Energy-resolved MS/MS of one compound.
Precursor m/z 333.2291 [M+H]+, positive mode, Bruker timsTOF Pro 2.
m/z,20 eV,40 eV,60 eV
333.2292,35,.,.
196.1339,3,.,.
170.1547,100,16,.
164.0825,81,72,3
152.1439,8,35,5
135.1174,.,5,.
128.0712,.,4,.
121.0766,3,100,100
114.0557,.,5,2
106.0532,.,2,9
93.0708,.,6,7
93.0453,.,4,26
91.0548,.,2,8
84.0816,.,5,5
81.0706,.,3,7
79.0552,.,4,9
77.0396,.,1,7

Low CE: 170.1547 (C10H20NO+) most intense. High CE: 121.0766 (C7H9N2+) most intense.
FRAGMENTS	170.1547 C10H20NO+; 164.0825 C8H10N3O+; 152.1439 C10H18N+; 121.0766 C7H9N2+; 93.0453 C5H5N2+
FORMULA	C18H28N4O2
SMILES	c1cnc(C)c(CCNC(=O)N2CCC(O)C(C3CCCC3)C2)n1
NAME	rac-(3R,4R)-3-cyclopentyl-4-hydroxy-N-[2-(3-methylpyrazin-2-yl)ethyl]piperidine-1-carboxamide
